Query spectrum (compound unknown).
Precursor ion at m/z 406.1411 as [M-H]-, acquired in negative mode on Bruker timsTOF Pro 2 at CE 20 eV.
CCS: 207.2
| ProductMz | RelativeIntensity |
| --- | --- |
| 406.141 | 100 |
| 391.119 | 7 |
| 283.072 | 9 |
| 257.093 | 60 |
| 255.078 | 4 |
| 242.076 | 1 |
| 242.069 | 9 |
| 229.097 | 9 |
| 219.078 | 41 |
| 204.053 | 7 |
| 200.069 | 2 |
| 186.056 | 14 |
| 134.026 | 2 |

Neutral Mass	407.1481
Precursor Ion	C22H20N3O5-
Formula	C22H21N3O5
Smiles	C=CCN1C(=O)c2ccc(C(=O)N(C)CC(=O)Nc3ccc(OC)cc3)cc2C1=O
